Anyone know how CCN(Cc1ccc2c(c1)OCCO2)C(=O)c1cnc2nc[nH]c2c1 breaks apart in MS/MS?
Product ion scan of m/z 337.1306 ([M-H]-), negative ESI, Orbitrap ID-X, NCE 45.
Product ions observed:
pic 117.033 / 80 <C6H3N3->; pic 118.041 / 87 <C6H4N3->; pic 135.032 / 87; pic 137.024 / 81; pic 164.071 / 1000 <C9H10NO2->; pic 187.062 / 185 <C9H7N4O->; pic 309.099 / 77 <C16H13N4O3->; pic 337.131 / 236 <C18H17N4O3->
